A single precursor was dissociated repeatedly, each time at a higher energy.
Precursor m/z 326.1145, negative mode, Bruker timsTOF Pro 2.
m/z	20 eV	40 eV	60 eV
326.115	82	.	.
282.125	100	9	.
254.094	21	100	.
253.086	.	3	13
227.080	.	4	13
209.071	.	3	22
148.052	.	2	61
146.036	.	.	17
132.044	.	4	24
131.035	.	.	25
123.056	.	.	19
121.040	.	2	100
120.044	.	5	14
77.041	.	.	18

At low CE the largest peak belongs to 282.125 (C16H16N3O2-); by high CE, 121.040 (C6H5N2O-) is largest.
1. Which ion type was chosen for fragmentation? [M-H]-
2. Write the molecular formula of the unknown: C17H17N3O4
3. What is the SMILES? c12ncn(CC)c(=O)c1CCN(C(=O)c1ccc(C(=O)O)cc1)C2
4. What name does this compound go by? 4-{3-ethyl-4-oxo-3H,4H,5H,6H,7H,8H-pyrido[3,4-d]pyrimidine-7-carbonyl}benzoic acid
